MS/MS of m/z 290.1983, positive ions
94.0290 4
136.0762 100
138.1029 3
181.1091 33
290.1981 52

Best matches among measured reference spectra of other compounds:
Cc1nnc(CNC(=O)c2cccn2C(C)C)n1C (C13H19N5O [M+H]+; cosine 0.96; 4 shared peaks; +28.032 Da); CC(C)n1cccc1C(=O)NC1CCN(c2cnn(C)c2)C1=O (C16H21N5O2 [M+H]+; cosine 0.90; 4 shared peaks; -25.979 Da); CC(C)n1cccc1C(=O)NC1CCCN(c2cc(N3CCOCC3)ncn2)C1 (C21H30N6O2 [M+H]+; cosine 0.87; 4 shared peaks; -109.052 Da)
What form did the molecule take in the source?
[M+H]+
Formula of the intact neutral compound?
C15H23N5O
SMILES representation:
CC(C)c1nnc(CNC(=O)c2cccn2C(C)C)n1C
MS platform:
Bruker timsTOF Pro 2
CE:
20 eV
Collision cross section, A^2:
176.4
